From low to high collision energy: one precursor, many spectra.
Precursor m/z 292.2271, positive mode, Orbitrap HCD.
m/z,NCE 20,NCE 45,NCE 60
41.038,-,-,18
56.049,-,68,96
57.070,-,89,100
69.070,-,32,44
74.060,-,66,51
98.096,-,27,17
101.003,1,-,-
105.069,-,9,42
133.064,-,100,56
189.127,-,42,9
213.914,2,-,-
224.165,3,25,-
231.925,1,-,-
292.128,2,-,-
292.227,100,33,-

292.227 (C18H30NO2+) is most intense at low collision energy but is overtaken by 57.070 (C4H9+) at high collision energy.
1. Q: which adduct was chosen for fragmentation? [M+H]+
2. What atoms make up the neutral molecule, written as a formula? C18H29NO2
3. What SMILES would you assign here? CC(C)(C)c1ccc(OCC(O)CNC2CCCC2)cc1
